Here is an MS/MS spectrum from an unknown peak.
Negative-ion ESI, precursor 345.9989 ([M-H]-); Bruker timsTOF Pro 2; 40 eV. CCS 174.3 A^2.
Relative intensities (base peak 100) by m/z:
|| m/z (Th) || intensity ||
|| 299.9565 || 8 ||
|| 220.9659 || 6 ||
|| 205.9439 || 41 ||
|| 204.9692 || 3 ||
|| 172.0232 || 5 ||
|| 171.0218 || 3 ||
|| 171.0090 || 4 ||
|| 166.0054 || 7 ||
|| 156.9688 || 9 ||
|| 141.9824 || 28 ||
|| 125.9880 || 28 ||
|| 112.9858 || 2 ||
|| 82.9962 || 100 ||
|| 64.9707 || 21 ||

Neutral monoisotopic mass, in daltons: 347.0053. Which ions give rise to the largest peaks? 299.9565 C11H7ClNO3S2-, 82.9962 C4H3S-, 64.9707 HO2S-. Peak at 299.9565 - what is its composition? C11H7ClNO3S2-. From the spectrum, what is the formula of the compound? C13H14ClNO4S2. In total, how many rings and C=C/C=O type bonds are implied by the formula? 7. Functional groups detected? methoxy; sulfonamide; benzene ring; thiophene; aryl chloride. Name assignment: 4-chloro-2,5-dimethoxy-N-[(thiophen-2-yl)methyl]benzene-1-sulfonamide. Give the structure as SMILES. COc1cc(S(=O)(=O)NCc2cccs2)c(OC)cc1Cl.
